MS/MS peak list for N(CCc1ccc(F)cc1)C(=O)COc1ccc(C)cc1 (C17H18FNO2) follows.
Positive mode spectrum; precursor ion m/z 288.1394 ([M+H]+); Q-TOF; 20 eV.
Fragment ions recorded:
high: [288.1396 [C17H19FNO2+] 152.0874 [C9H11FN+] 123.0607 [C8H8F+] 121.0651 [C8H9O+]]
mid: [180.0826 [C10H11FNO+] 140.0874 [C8H11FN+] 122.0526 [C8H7F+] 93.0698 [C7H9+]]
CCS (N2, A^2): 170.9
